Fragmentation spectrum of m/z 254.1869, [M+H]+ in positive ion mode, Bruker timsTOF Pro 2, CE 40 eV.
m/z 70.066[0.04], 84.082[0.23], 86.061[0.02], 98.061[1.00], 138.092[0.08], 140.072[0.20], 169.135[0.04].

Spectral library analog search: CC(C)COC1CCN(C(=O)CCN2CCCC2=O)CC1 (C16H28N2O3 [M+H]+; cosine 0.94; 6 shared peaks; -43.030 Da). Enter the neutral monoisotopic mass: 253.1790. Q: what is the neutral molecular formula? C13H23N3O2. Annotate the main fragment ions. 169.135 C9H17N2O+; 140.072 C7H10NO2+; 138.092 C8H12NO+; 98.061 C5H8NO+; 84.082 C5H10N+; 70.066 C4H8N+. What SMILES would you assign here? CNC1CCCN(C(=O)CCN2CCCC2=O)C1.
